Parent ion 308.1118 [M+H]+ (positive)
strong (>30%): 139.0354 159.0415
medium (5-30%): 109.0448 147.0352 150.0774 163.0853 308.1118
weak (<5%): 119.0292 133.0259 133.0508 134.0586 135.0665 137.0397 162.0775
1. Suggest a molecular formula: C14H12F3N5
2. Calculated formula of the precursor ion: C14H13F3N5+
3. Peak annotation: 163.0853 C7H9N5+, 159.0415 C8H6F3+, 150.0774 C6H8N5+, 139.0354 C8H5F2+, 109.0448 C7H6F+
4. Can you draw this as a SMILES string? Cn1ncc2c(NCCc3ccc(F)c(F)c3F)ncnc21
5. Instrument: Orbitrap ID-X
6. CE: NCE 45
